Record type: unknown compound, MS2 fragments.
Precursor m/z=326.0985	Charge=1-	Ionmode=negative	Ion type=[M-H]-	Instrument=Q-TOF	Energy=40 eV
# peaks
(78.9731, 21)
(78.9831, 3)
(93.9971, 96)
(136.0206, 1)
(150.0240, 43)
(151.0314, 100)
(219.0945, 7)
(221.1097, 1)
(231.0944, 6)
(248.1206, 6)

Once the [M-H]- adduct is accounted for, M = 326.0985 + 1.0073 = 327.1058 Da.
56 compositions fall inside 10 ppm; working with C14H18FN3O3S (+1.5 ppm; RDBE 7).
Going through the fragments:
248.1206 C13H15FN3O-, loss of CH2O2S
231.0944 C13H12FN2O-, loss of CH5NO2S
219.0945 C12H12FN2O-, loss of C2H5NO2S
151.0314 C7H4FN2O-, loss of C7H13NO2S
93.9971 CH4NO2S-, loss of C13H13FN2O
78.9731 HNO2S-, loss of C14H16FN2O
Structural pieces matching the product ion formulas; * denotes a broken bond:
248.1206 *NCC1CCN(c2nc3cc(F)ccc3o2)CC1
231.0944 *CC1CCN(c2nc3cc(F)ccc3o2)CC1
219.0945 *C1CCN(c2nc3cc(F)ccc3o2)CC1
151.0314 *N(*)c1nc2cc(F)ccc2o1
Formula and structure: C14H18FN3O3S; N(CC1CCN(c2nc3cc(F)ccc3o2)CC1)S(C)(=O)=O
